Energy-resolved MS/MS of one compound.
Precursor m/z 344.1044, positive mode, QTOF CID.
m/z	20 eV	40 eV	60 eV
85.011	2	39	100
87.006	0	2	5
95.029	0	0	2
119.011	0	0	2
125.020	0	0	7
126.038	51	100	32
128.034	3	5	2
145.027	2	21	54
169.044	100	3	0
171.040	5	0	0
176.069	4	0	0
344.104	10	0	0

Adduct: [M+H]+
Formula: C15H16F3N3OS
Smiles: Cc1nc(CNC(=O)N(C)Cc2cc(F)c(F)c(F)c2)c(C)s1
Name: 3-[(2,5-dimethyl-1,3-thiazol-4-yl)methyl]-1-methyl-1-[(3,4,5-trifluorophenyl)methyl]urea
